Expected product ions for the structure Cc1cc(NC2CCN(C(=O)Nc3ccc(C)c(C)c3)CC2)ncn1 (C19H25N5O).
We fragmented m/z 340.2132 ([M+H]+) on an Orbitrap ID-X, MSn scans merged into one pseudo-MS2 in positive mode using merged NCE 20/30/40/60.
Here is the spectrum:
110.0711	999	C5H8N3+
219.1241	830	C11H15N4O+
136.0505	664
340.2129	589	C19H26N5O+
193.1447	472	C10H17N4+
42.0338	293	C2H4N+
67.0541	262	C5H7+
83.0603	188	C4H7N2+
84.0806	185	C5H10N+
55.0541	154	C4H7+
148.0867	154	C8H10N3+
66.0337	139	C4H4N+
